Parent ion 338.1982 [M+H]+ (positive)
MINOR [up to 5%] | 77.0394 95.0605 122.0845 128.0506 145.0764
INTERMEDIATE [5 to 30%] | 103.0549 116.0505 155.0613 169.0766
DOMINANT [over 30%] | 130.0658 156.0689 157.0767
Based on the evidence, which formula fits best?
C19H23N5O
Substructure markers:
77.0394 = phenyl
Connectivity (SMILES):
c1cnn(C)c1C1OCCC1CNCc1ccccc1-n1ccnc1
Which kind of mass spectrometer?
Bruker timsTOF Pro 2
CE:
60 eV
CCS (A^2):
175.0
